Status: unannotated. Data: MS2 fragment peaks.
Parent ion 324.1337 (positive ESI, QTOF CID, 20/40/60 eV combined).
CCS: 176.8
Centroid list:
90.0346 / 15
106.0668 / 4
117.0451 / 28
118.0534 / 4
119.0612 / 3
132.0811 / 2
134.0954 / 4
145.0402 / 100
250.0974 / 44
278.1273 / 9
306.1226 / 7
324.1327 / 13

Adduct [M+H]+ -> M = 324.1337 - 1.0073 = 323.1264 Da
Tolerance 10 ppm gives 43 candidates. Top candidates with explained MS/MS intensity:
C12H18N7O2P +1.4 ppm, 100%
C18H17N3O3 -1.8 ppm, 100%
C11H14FN9O2 +3.0 ppm, 100%
C14H13N9O +6.6 ppm, 96%
Result: C18H17N3O3 (-1.8 ppm, RDBE 12). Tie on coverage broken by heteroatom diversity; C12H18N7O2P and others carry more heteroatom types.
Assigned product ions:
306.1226 C18H16N3O2+, loss of water (H2O)
278.1273 C17H16N3O+, loss of formic acid (or H2O + CO) (CH2O2)
250.0974 C15H12N3O+, loss of C3H6O2 (methyl acetate or propionic acid)
145.0402 C8H5N2O+, loss of C10H13NO2
134.0954 C9H12N+, loss of C9H6N2O3
117.0451 C7H5N2+, loss of C11H13NO3
90.0346 C6H4N+, loss of C12H14N2O3
Fragment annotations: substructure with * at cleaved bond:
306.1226 *C(=O)C(C)Cc1ccc(NC(=O)c2ccc3[nH]ncc3c2)cc1
278.1273 *C(C)Cc1ccc(NC(=O)c2ccc3[nH]ncc3c2)cc1
250.0974 *Cc1ccc(NC(=O)c2ccc3[nH]ncc3c2)cc1
145.0402 *C(=O)c1ccc2[nH]ncc2c1
Spectrum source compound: CC(Cc1ccc(NC(=O)c2ccc3[nH]ncc3c2)cc1)C(=O)O, C18H17N3O3.
